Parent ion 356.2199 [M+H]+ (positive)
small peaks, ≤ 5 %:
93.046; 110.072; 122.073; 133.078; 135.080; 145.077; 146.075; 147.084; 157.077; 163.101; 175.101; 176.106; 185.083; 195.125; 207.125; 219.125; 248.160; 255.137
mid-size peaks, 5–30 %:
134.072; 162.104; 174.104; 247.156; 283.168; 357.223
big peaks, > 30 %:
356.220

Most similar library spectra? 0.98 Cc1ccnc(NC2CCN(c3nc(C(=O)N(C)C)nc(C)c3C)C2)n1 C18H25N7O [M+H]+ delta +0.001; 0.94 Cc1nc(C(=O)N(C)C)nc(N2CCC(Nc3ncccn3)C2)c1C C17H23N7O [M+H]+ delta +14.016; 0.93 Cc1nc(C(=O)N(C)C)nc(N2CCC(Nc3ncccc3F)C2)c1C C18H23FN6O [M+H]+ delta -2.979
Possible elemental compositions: C15H34NO6P (+0.7 ppm), C18H25N7O (+1.6 ppm), C11H30N7O4P (+8.3 ppm), C16H35Cl2N3O (-8.7 ppm); 34 CHNOPSFCl formulas within 10 ppm
Top-ranked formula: C18H25N7O
Fragment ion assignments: 283.168 C15H19N6+, 247.156 C13H19N4O+, 174.104 C10H12N3+, 162.104 C9H12N3+, 134.072 C7H8N3+
Total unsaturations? 10
Groups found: amide; pyrrolidine; pyrimidine
SMILES: Cc1cnc(NC2CCN(c3nc(C(=O)N(C)C)nc(C)c3C)C2)nc1
Instrument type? Bruker timsTOF Pro 2
CE: stepped 20/40/60 eV
Collision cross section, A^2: 186.3
